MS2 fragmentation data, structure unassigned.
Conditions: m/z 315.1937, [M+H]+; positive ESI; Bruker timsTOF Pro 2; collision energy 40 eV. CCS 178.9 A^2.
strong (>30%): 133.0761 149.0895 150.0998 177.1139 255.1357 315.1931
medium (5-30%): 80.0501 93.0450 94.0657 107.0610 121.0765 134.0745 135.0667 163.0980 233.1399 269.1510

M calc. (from [M+H]+): 315.1937 - 1.0073 = 314.1864 Da
Filtering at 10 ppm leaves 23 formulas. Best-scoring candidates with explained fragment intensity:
C13H23FN6O2 -0.7 ppm, 78%
C14H27N4O2P -2.4 ppm, 81%
C16H22N6O +2.9 ppm, 83%
C15H26N2O5 +7.2 ppm, 77%
C13H26N6OS -7.8 ppm, 61%
C16H22N6O explains the most fragment signal, so it is taken as the formula (+2.9 ppm, 9 rings plus double bonds).
The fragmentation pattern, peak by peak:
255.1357 C13H15N6+, loss of C3H8O
233.1399 C12H17N4O+, loss of C4H6N2
177.1139 C9H13N4+, loss of C7H10N2O
163.0980 C8H11N4+, loss of C8H12N2O
133.0761 C8H9N2+, loss of C8H14N4O
121.0765 C7H9N2+, loss of C9H14N4O
107.0610 C6H7N2+, loss of C10H16N4O
Bond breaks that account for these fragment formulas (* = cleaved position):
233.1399 *C1(C)CN(c2cc(NC3CC3)ncn2)CCO1
121.0765 *CC(*)(C)c1cnn(C)c1
107.0610 *C(*)(C)c1cnn(C)c1
Annotation: Cn1cc(C2(C)CN(c3cc(NC4CC4)ncn3)CCO2)cn1, C16H22N6O
